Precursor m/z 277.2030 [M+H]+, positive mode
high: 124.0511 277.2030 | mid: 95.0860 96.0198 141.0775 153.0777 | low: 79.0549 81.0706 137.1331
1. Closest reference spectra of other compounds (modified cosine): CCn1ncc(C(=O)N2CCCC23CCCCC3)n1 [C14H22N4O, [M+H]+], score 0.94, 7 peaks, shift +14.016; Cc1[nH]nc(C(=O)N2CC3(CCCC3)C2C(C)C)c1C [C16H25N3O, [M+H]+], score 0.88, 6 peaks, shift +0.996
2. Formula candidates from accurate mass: C15H24N4O (+2.6 ppm), C13H29N2O2P (-3.4 ppm), C8H21FN10 (+8.2 ppm); 8 CHNOPSFCl formulas within 10 ppm
3. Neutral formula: C15H24N4O
4. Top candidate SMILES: C(C)n1ncc(C(=O)N2CCCC2C2CCCCC2)n1
5. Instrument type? Bruker timsTOF Pro 2
6. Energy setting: stepped 20/40/60 eV
7. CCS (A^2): 166.3
